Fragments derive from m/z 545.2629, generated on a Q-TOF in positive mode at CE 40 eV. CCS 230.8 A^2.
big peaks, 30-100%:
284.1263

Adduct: [2M+Na]+
Formula: C15H19NO3
Fragments: 284.1263 C15H19NNaO3+
